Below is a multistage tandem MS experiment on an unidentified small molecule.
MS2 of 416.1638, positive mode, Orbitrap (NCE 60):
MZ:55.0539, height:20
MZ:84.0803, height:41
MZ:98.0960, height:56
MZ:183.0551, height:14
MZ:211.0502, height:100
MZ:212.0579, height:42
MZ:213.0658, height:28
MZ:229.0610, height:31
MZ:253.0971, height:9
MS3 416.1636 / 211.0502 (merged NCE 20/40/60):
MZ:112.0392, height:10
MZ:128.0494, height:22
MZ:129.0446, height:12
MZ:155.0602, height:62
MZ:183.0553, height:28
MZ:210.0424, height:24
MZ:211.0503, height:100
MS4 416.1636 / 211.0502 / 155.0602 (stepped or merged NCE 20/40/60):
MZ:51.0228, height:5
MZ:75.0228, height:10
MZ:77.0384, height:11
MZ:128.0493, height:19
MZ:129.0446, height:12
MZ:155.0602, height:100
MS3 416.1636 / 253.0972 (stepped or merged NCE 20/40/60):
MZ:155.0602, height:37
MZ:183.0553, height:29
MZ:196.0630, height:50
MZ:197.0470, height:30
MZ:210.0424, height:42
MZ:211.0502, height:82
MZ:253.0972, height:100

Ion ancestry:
C21H26N3O4S+, minus C9H19NO2S gives C12H7N2O2+, minus C2O2 gives C10H7N2+
C21H26N3O4S+, minus C6H13NO2S gives C15H13N2O2+
Q: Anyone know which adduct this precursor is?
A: [M+H]+
Q: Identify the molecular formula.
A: C21H25N3O4S
Q: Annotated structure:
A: CCCN1C(=O)c2cc(S(=O)(=O)N3CCCCC3C)ccc2Oc2cccnc21
Q: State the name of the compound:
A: 8-[(2-METHYLPIPERIDINO)SULFONYL]-11-PROPYLPYRIDO[3,2-B][1,4]BENZOXAZEPIN-10(11H)-ONE
